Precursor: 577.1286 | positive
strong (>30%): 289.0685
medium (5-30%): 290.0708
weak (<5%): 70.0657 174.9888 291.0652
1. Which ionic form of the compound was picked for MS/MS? [2M+H]+
2. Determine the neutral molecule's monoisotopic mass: 288.0602
3. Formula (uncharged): C11H16N2O3S2
4. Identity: N-[(5-methanesulfonylthiophen-2-yl)methyl]pyrrolidine-2-carboxamide
5. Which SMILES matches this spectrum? CS(=O)(=O)c1ccc(CNC(=O)C2CCCN2)s1
6. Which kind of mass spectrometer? Bruker timsTOF Pro 2
7. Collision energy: 20/40/60 eV combined
8. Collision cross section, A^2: 210.9
